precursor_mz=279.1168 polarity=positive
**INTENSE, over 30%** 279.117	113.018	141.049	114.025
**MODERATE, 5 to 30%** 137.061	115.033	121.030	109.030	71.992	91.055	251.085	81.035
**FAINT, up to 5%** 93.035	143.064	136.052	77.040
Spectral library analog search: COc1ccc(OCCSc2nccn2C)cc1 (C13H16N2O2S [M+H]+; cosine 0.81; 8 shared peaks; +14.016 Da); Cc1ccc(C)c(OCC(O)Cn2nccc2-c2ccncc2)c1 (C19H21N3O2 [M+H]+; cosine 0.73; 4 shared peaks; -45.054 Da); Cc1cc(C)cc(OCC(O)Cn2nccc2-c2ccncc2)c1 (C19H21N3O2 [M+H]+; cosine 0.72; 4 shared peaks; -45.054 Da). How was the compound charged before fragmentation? [M+H]+. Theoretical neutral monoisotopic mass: 278.1089. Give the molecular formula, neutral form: C14H18N2O2S. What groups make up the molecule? thioether; benzene ring; imidazole. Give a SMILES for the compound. CCOc1ccccc1OCCSc1nccn1C. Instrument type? Bruker timsTOF Pro 2. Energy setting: 20/40/60 eV combined. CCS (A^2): 159.7.
